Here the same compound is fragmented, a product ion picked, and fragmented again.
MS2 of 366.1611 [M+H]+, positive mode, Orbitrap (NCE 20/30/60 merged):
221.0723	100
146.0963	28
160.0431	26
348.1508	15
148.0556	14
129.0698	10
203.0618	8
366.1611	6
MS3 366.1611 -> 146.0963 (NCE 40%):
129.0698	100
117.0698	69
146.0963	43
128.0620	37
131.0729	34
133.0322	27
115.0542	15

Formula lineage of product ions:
C21H21FN3O2+ -(C11H9FN2O2)-> C10H12N+
Anyone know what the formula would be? C21H20FN3O2. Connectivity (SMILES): C1Cc2ccccc2C(CO)N1C(=O)c1ccn(-c2ccc(F)cc2C)n1.
